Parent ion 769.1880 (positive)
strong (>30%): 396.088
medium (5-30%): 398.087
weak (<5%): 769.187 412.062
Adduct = [2M+Na]+
Formula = C19H19NO5S
Instrument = Bruker timsTOF Pro 2
Collision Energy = 20 eV
Ccs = 273.0
